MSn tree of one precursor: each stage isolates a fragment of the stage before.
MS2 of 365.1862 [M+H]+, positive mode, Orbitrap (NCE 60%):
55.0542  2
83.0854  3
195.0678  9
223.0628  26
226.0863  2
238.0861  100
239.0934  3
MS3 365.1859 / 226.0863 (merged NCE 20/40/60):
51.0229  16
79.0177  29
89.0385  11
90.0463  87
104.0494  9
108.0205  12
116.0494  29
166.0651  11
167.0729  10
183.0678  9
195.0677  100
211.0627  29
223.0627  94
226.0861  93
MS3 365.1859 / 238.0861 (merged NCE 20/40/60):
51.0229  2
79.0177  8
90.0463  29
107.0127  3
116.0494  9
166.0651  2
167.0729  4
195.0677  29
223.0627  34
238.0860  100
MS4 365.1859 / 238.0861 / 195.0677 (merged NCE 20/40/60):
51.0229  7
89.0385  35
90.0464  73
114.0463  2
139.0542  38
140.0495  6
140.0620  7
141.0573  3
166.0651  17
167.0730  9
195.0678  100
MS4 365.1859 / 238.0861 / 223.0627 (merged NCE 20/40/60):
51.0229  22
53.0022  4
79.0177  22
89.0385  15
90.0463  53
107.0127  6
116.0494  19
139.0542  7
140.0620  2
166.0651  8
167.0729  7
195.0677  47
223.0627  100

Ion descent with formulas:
C22H25N2O3+, minus C8H13NO gives C14H12NO2+
C22H25N2O3+, minus C7H13NO gives C15H12NO2+, minus C2H3O gives C13H9NO+
C22H25N2O3+, minus C7H13NO gives C15H12NO2+, minus CH3 gives C14H9NO2+
- Which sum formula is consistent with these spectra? C22H24N2O3
- Annotation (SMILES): O=C(NCc1ccc(-c2nc3cc(OC)ccc3o2)cc1)C1CCCCC1
